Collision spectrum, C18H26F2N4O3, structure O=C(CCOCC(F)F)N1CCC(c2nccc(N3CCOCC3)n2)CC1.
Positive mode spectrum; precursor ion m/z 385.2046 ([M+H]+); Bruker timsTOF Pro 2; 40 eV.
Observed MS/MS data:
Large [above 30% of base peak]: 232.1450	249.1715	303.1821. Medium [5-30%]: 247.1559	385.2058. Small [below 5%]: 95.0309	206.1282	220.1446	261.1711	275.1504.
